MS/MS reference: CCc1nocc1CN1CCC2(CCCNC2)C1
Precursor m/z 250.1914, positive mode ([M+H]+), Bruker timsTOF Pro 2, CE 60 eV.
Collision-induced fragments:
<data>
<ion Mz="80.050" rel_int="84"/>
<ion Mz="82.029" rel_int="100"/>
<ion Mz="82.066" rel_int="56"/>
<ion Mz="83.086" rel_int="28"/>
<ion Mz="94.066" rel_int="34"/>
<ion Mz="95.086" rel_int="69"/>
<ion Mz="96.081" rel_int="73"/>
<ion Mz="98.097" rel_int="71"/>
<ion Mz="108.081" rel_int="31"/>
<ion Mz="110.097" rel_int="41"/>
<ion Mz="112.113" rel_int="34"/>
<ion Mz="124.112" rel_int="36"/>
</data>
